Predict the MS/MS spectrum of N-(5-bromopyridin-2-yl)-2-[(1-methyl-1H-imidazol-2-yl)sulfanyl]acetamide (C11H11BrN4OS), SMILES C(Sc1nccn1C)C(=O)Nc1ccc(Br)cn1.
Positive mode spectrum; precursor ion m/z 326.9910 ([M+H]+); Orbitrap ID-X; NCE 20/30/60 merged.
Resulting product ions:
strong (>30%): 155.027 [C6H7N2OS+] 212.966 [C7H6BrN2O+] 127.032 [C5H7N2S+] 184.971 [C6H6BrN2+]
medium (5-30%): 113.017 [C4H5N2S+] 95.060 [C5H7N2+] 173.955
weak (<5%): 83.060 [C4H7N2+] 82.053 [C4H6N2+] 115.033 [C4H7N2S+] 326.991 [C11H12BrN4OS+] 71.990 [C2H2NS+]
